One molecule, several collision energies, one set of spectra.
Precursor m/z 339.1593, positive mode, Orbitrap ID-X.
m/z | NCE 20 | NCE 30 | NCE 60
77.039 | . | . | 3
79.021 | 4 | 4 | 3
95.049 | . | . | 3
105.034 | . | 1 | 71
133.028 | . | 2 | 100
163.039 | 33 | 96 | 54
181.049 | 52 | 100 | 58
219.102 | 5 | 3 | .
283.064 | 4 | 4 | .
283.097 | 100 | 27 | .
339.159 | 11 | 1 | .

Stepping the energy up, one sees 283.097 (C17H15O4+) lose its lead to 133.028 (C8H5O2+).
Adduct: [M+H]+
Fragments: 283.097 C17H15O4+; 163.039 C9H7O3+; 133.028 C8H5O2+; 105.034 C7H5O+
Formula: C21H22O4
Class: Linear 1,3-diarylpropanoids
Smiles: COc1ccc(C(=O)C=Cc2ccc(O)cc2)c(O)c1CC=C(C)C
Name: 4-Hydroxyderricin
Reported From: Angelica keiskei, Angelica archangelica
